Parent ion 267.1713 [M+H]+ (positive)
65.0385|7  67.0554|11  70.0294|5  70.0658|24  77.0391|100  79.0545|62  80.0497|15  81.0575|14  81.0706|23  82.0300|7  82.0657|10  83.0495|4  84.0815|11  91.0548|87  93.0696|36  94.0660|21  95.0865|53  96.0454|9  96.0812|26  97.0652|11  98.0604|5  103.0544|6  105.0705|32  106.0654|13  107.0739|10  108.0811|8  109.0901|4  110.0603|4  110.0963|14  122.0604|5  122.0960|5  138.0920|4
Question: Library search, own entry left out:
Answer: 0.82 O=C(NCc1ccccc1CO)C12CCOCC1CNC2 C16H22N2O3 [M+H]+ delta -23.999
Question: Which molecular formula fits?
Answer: C14H22N2O3
Question: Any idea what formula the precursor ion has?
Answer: C14H23N2O3+
Question: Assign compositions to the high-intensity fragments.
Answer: 95.0865 C7H11+; 93.0696 C7H9+; 91.0548 C7H7+; 79.0545 C6H7+; 77.0391 C6H5+
Question: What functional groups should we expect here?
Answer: urea, pyrrolidine
Question: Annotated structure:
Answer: O=C(NC1C2COCC21)N1CCC(C2CCOC2)C1
Question: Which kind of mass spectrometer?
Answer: Bruker timsTOF Pro 2
Question: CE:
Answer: 60 eV
Question: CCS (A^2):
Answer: 163.6
